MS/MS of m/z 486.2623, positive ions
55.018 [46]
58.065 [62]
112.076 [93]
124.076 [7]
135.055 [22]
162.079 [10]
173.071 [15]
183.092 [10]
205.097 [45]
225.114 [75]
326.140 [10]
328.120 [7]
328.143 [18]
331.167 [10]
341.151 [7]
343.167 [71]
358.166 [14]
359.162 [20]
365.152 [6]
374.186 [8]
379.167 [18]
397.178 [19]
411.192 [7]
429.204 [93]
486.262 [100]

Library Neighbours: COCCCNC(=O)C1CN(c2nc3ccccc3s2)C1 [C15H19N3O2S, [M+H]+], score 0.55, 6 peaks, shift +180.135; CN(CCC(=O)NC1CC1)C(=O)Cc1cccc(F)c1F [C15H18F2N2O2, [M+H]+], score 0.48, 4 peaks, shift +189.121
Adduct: [M+H]+
Neutral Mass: 485.2539
Candidate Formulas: C29H34F3NO2 (+1.8 ppm), C27H31N7O2 (+2.3 ppm), C22H37FN5O4P (-3.5 ppm); 67 CHNOPSFCl formulas within 5 ppm
Formula: C27H31N7O2
Rdbe: 16
Class: Anilides
Groups: amide, methoxy, secondary amine, aniline nitrogen, benzene ring, indole, pyrimidine
Smiles: C=CC(=O)Nc1cc(Nc2nccc(-c3cn(C)c4ccccc34)n2)c(OC)cc1N(C)CCNC
Instrument: Orbitrap ID-X, MSn scans merged into one pseudo-MS2
Collision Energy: merged NCE 20/30/40/60
